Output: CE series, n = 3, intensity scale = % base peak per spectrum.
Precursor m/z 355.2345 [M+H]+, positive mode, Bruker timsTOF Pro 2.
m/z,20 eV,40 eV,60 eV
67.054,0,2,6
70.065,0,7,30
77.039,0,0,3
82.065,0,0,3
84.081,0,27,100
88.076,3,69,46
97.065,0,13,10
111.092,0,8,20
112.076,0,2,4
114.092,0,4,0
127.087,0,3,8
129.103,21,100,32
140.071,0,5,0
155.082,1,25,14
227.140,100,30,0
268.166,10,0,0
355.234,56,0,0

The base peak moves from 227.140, C11H19N2O3+, at the lowest energy to 84.081, C5H10N+, at the highest.
Fragments	268.166 C13H22N3O3+; 227.140 C11H19N2O3+; 155.082 C7H11N2O2+; 129.103 C6H13N2O+; 111.092 C6H11N2+; 97.065 C6H9O+; 88.076 C4H10NO+; 84.081 C5H10N+
Formula	C17H30N4O4
Smiles	CN1CCCC(NC(=O)NCC2(N3CCOCC3)CCOCC2)C1=O
